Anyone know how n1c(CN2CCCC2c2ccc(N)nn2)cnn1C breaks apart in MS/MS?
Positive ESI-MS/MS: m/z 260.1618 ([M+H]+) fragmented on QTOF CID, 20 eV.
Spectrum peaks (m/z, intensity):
96.0563 | 152 "C4H6N3+"; 136.0875 | 67 "C7H10N3+"; 165.1142 | 1000 "C8H13N4+"; 191.1046 | 27; 260.1624 | 316 "C12H18N7+"
